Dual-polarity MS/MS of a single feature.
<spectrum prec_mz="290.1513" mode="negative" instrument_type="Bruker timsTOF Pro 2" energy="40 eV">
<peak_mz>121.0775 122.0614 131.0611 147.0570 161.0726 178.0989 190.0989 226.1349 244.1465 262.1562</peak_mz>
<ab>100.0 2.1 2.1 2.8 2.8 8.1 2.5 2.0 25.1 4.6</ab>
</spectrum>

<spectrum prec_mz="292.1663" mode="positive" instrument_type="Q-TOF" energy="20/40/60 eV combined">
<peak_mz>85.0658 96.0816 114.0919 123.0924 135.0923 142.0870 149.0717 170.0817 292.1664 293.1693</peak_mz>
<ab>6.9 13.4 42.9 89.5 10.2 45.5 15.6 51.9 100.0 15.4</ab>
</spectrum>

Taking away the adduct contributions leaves 291.1586 from 290.1513 as [M-H]-; 291.1590 from 292.1663 as [M+H]+.
- What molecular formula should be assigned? C15H21N3O3
- Major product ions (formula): from the [M-H]- precursor, 262.1562 C14H20N3O2-; 244.1465 C14H18N3O-; 178.0989 C9H12N3O-; 121.0775 C7H9N2-
- What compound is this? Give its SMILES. Cc1ccc(NC(=O)CN2CCCCC(O)C2=O)c(C)n1
